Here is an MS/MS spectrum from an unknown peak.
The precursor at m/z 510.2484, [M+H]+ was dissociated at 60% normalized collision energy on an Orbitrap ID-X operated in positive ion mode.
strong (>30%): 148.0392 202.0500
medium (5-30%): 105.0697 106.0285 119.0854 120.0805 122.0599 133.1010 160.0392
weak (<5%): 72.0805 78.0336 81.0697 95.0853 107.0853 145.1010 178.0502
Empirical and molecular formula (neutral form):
C29H35NO7
Assigned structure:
CC(=O)OCC1(C)C(OC(C)=O)CCC2(C)C3Cc4c(cc(-c5cccnc5)oc4=O)OC3(C)CCC12
Which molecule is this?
Pyripyropene O
